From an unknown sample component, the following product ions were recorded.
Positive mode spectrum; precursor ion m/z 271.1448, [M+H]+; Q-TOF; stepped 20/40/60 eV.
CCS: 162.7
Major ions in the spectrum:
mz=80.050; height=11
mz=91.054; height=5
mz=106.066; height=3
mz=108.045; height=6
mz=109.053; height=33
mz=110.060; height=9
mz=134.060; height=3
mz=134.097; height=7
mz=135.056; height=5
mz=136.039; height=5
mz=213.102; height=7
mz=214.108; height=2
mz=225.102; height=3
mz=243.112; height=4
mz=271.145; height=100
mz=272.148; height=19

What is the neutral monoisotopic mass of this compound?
270.1368
Which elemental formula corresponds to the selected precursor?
C16H19N2O2+
Deduce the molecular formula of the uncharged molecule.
C16H18N2O2
What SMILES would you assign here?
CCN(C(=O)c1ccn(C)c(=O)c1)c1ccccc1C
